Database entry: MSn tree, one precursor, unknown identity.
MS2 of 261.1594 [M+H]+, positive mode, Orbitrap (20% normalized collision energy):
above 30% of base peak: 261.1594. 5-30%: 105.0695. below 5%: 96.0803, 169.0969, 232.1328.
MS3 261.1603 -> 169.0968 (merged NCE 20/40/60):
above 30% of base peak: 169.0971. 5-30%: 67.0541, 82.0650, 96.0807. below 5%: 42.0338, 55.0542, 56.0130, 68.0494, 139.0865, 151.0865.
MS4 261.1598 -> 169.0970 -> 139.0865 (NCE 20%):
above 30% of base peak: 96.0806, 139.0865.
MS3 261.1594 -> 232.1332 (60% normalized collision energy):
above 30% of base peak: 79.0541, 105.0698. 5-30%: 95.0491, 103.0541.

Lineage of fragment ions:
C15H21N2O2+ -(C7H8)-> C8H13N2O2+ -(CH2O)-> C7H11N2O+
C15H21N2O2+ -(CH3N)-> C14H18NO2+
FORMULA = C15H20N2O2
CLASS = Organoheterocyclic compounds > Azaspirodecane derivatives
SMILES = O=C1NCC2(CCN(CCc3ccccc3)CC2)O1
NAME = fenspiride
